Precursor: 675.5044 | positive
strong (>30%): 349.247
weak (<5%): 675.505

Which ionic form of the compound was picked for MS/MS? [2M+Na]+
Neutral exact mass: 326.2569
Elemental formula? C18H34N2O3
Note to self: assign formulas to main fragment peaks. 349.247 C18H34N2NaO3+
MS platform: Bruker timsTOF Pro 2
Which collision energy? 20 eV
Collision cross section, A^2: 267.1
